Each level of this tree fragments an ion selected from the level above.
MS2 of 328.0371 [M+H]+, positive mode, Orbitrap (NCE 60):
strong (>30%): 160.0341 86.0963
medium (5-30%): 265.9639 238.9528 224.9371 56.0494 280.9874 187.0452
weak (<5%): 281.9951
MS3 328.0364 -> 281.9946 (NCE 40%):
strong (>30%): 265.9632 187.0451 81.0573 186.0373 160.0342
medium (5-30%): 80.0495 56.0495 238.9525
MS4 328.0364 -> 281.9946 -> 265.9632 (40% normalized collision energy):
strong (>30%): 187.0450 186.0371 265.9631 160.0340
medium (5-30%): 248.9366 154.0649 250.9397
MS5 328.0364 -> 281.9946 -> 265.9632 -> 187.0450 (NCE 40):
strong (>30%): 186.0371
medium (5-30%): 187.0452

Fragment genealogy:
C14H19BrNOS+ -(C2H6O)-> C12H13BrNS+ -(CH4)-> C11H9BrNS+
Question: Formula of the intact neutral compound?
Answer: C14H18BrNOS
Question: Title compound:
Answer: 1-(5-bromo-1-benzothien-2-yl)-2-(diethylamino)ethanol
Question: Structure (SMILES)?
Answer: CCN(CC)CC(O)c1cc2cc(Br)ccc2s1
